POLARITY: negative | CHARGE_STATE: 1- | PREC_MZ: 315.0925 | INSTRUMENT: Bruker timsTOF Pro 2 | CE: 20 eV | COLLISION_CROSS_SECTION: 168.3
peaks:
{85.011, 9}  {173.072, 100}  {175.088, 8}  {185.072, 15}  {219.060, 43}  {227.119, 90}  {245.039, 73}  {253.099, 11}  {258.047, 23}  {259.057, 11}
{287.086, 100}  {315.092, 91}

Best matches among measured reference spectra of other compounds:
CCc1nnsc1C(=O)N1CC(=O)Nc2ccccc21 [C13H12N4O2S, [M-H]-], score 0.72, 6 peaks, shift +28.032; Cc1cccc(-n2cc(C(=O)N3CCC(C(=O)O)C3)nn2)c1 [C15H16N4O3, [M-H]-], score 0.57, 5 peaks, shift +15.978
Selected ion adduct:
[M-H]-
Possible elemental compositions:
C10H19F2N2O5P (-0.6 ppm), C15H16N4O2S (+1.2 ppm), C12H14F6N2O (-4.0 ppm), C7H21ClN8S2 (-6.8 ppm), C7H12F4N8O2 (-6.8 ppm); 60 CHNOPSFCl formulas within 10 ppm
Formula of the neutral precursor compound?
C15H16N4O2S
Fragment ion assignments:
287.086 C15H15N2O2S-, 258.047 C13H10N2O2S-, 173.072 C10H9N2O-
What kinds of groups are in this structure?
amide; lactam; benzene ring
Inferred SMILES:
C(=O)(c1snnc1CC)N1CC(C)C(=O)Nc2ccccc21
